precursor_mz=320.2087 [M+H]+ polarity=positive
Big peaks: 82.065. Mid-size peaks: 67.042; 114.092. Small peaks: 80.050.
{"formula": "C16H25N5O2", "precursor_ion": "C16H26N5O2+", "fragments": "114.092 C6H12NO+; 82.065 C5H8N+; 67.042 C4H5N+", "groups": "amide, methoxy, tertiary amine, pyrrolidine", "smiles": "COC1CC(C(=O)N2CCCN(c3cccnn3)CC2)N(C)C1", "instrument": "Bruker timsTOF Pro 2", "collision_energy": "60 eV", "ccs": "168.2"}
